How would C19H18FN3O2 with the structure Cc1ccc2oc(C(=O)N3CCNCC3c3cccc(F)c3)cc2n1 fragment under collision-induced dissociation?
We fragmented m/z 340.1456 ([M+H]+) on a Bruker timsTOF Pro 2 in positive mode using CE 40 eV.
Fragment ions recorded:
106.065 | 4 C7H8N+; 109.045 | 9 C7H6F+; 133.053 | 4 C8H7NO+; 134.060 | 100 C8H8NO+; 147.066 | 5 C9H9NO+; 148.076 | 4; 160.040 | 18 C9H6NO2+; 162.055 | 26 C9H8NO2+; 175.086 | 7 C10H11N2O+; 179.098 | 8 C10H12FN2+; 189.066 | 4 C10H9N2O2+; 203.082 | 11 C11H11N2O2+; 240.081 | 4; 340.146 | 20 C19H19FN3O2+
